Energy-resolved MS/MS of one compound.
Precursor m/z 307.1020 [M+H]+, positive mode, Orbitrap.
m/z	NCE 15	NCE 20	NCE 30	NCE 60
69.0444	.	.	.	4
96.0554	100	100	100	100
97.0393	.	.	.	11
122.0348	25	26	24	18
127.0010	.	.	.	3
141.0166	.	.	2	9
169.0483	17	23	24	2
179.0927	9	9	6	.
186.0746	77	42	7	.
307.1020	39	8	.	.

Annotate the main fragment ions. 186.0746 C9H13FNS+, 169.0483 C9H10FS+, 122.0348 C5H4N3O+, 97.0393 C4H5N2O+, 96.0554 C4H6N3+
What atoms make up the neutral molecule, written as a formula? C14H15FN4OS
Best-matching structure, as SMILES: O=C(NCCCSc1ccc(F)cc1)Nc1ncccn1
